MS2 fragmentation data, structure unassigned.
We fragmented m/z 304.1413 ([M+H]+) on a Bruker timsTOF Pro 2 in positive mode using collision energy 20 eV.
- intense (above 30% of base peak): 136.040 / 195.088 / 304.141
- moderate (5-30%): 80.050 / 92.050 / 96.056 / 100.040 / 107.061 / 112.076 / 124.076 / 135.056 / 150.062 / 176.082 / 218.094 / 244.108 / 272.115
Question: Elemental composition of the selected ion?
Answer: C14H18N5O3+
Question: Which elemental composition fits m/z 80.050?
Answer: C5H6N+
Question: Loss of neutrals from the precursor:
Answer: CH4O (methanol) to 272.115
Question: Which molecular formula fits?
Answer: C14H17N5O3
Question: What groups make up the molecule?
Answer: amide; methoxy; pyrrolidine
Question: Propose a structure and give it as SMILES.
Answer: COC1CN(C(=O)c2cc(C3CC3)on2)CC1c1c[nH]nn1
Question: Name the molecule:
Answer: 4-[(3S,4S)-1-(5-cyclopropyl-1,2-oxazole-3-carbonyl)-4-methoxypyrrolidin-3-yl]-1H-1,2,3-triazole
